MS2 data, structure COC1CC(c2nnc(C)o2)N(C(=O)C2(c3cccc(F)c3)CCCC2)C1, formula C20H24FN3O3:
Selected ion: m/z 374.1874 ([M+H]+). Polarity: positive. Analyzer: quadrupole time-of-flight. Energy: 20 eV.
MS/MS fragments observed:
LARGE (above 30% of base peak): [100.076 163.092]
MEDIUM (5-30%): [184.109 290.155 374.188]
SMALL (below 5%): [85.040 109.045]
